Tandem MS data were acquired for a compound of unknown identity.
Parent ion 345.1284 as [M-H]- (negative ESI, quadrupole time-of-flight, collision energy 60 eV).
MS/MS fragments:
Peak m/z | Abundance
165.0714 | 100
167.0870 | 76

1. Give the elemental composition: C18H22N2O3S
2. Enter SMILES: O=S(=O)(NCC(c1ccccc1)c1ccccc1)N1CCOCC1
